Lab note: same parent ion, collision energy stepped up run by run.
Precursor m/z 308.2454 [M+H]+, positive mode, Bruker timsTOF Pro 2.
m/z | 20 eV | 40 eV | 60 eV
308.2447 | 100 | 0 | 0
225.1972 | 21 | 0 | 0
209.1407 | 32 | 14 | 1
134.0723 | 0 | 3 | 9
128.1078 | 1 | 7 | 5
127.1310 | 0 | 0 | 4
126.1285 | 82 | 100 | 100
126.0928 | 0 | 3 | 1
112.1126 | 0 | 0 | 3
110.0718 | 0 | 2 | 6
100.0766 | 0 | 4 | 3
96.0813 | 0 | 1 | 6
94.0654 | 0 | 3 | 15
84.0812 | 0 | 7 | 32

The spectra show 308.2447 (C16H30N5O+) as the strongest signal at low energy, with 126.1285 (C8H16N+) taking its place at high energy.
Peak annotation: 225.1972 C13H25N2O+; 209.1407 C10H17N4O+; 126.1285 C8H16N+; 94.0654 C6H8N+; 84.0812 C5H10N+
Suggest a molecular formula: C16H29N5O
Report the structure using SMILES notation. COC1CC(c2nc(C)n[nH]2)N(CCN2CCC(C)CC2)C1
